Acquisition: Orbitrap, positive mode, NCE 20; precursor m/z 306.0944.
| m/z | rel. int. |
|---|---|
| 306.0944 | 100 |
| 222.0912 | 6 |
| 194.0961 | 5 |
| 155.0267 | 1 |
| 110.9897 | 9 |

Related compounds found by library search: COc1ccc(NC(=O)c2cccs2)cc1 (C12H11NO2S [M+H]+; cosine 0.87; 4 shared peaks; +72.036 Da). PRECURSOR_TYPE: [M+H]+. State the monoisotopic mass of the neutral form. 305.0874. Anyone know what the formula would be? C19H15NOS. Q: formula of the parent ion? C19H16NOS+. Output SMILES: O=C(c1cccs1)N1c2ccccc2CCc2ccccc21.
